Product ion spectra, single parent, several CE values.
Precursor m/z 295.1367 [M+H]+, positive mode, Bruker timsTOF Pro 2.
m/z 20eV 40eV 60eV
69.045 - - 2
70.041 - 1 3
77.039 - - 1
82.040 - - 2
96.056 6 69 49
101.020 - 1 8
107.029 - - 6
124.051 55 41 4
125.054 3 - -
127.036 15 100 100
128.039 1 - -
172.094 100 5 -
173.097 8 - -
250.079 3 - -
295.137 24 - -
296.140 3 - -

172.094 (C9H12F2N+) is most intense at low collision energy but is overtaken by 127.036 (C7H5F2+) at high collision energy.
1. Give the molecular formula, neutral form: C14H16F2N4O
2. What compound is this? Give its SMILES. CCN(Cc1c(F)cccc1F)C(=O)CCc1nnc[nH]1
